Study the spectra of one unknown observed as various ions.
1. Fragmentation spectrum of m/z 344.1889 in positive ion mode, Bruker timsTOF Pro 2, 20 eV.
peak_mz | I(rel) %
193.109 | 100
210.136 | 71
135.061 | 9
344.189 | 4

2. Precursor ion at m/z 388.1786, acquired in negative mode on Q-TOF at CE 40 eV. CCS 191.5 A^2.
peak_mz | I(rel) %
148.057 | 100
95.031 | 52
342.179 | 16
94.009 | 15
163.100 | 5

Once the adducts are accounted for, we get 343.1816 from 344.1889 as [M+H]+; 343.1804 from 388.1786 as [M+HCOO]-.
{"formula": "C18H22FN5O", "fragments": "from the [M+HCOO]- precursor, 148.057 C9H7FN-; 95.031 C6H4F-", "smiles": "Cn1cnnc1C1CCN(C(=O)NC2CCc3c(F)cccc32)CC1"}
